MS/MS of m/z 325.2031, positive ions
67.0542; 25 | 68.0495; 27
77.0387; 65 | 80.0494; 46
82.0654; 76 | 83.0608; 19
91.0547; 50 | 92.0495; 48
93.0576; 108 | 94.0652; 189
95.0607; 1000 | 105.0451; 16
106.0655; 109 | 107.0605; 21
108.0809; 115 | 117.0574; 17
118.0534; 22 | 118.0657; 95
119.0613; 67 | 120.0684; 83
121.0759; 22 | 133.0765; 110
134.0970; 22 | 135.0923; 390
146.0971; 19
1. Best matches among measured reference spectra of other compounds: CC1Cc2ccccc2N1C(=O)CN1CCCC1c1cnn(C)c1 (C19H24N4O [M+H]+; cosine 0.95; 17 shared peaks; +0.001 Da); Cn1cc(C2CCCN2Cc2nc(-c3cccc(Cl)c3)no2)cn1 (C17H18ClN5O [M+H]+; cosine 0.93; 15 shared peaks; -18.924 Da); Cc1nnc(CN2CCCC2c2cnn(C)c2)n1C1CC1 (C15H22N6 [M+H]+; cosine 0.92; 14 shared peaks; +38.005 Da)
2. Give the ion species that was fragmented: [M+H]+
3. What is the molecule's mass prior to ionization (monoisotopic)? 324.1950
4. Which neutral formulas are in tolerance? C19H24N4O (+2.5 ppm), C9H22F2N10O (+3.7 ppm), C15H30ClFN2O2 (-6.7 ppm), C16H28N4OS (-7.9 ppm); 24 CHNOPSFCl formulas within 10 ppm
5. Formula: C19H24N4O
6. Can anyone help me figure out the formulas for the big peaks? 135.0923 C8H11N2+; 95.0607 C5H7N2+; 94.0652 C6H8N+
7. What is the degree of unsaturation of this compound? 10
8. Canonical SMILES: Cn1cc(C2CCCN2CC(=O)N2CCCc3ccccc32)cn1
9. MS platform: Bruker timsTOF Pro 2
10. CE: 60 eV
11. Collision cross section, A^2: 177.0
